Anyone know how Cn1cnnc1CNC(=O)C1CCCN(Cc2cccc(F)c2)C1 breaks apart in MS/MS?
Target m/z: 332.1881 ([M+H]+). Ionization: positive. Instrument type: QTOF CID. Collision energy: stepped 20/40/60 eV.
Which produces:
83.0304 3; 84.0570 2 "C3H6N3+"; 109.0459 70 "C7H6F+"; 113.0832 5 "C4H9N4+"; 152.0880 5 "C9H11FN+"; 192.1192 32 "C12H15FN+"; 220.1141 33 "C13H15FNO+"; 332.1900 100 "C17H23FN5O+"
CCS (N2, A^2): 171.7
